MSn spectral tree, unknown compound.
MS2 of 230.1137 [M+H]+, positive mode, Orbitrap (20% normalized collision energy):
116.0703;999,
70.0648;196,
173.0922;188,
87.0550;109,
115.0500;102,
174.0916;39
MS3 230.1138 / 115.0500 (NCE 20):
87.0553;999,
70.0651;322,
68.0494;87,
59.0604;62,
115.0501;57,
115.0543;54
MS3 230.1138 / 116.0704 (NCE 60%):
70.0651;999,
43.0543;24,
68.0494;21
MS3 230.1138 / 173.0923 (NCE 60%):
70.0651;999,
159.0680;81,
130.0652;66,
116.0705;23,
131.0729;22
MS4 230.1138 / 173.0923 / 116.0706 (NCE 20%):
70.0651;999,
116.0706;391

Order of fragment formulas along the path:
C9H16N3O4+, minus C5H9NO2 gives C4H7N2O2+
C9H16N3O4+, minus C4H6N2O2 gives C5H10NO2+
C9H16N3O4+, minus C2H3NO gives C7H13N2O3+, minus C2H3NO gives C5H10NO2+
1. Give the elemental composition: C9H15N3O4
2. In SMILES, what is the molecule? O=C(CN)NCC(=O)N1CCCC1C(=O)O
3. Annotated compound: H-Gly-Gly-Pro-OH
